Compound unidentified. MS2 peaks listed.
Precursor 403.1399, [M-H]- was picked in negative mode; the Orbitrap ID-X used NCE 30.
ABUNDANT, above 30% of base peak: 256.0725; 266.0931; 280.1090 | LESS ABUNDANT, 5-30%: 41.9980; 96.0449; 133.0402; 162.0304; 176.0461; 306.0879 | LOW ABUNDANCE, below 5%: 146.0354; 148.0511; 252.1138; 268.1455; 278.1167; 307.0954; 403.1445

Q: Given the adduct [M-H]-, what is the neutral mass? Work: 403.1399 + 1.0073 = 404.1472 Da.
My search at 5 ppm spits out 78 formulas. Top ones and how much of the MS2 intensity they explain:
C16H21N8O3P -0.6 ppm, 100%
C15H17FN10O3 +0.7 ppm, 99%
C17H21ClN8O2 -1.0 ppm, 100%
C12H18F2N10O4 -2.2 ppm, 100%
C22H20N4O4 -3.2 ppm, 100%
Equal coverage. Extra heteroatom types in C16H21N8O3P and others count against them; C22H20N4O4 stands (-3.2 ppm, RDBE 15).
My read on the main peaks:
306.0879 C17H12N3O3-, loss of C5H7NO
280.1090 C16H14N3O2-, loss of C6H5NO2
266.0931 C15H12N3O2-, loss of C7H7NO2
176.0461 C8H6N3O2-, loss of C14H13NO2
162.0304 C7H4N3O2-, loss of C15H15NO2
96.0449 C5H6NO-, loss of C17H13N3O3
41.9980 CNO-, loss of C21H19N3O3; cyanate
Which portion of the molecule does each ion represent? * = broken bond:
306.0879 *C(=O)Cn1c(=O)n(CCc2ccccc2)c(=O)c2ncccc21
280.1090 *Cn1c(=O)n(CCc2ccccc2)c(=O)c2ncccc21
266.0931 *n1c(=O)n(CCc2ccccc2)c(=O)c2ncccc21
162.0304 *n1c(=O)c2ncccc2n(*)c1=O
Final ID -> O=C(Cn1c(=O)n(CCc2ccccc2)c(=O)c2ncccc21)NCc1ccco1 | C22H20N4O4
